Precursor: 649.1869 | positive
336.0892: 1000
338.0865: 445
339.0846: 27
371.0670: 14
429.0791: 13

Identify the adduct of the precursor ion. [2M+Na]+. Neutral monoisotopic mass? 313.0993. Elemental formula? C14H17ClFN3O2. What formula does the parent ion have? C28H34Cl2F2N6NaO4+. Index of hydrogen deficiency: 7. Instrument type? Bruker timsTOF Pro 2. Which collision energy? 20 eV. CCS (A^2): 236.8.
